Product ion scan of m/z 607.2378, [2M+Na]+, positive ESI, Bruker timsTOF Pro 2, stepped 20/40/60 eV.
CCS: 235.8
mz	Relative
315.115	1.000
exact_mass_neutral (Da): 292.1245
From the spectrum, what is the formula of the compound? C15H20N2O2S
From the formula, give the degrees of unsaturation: 7
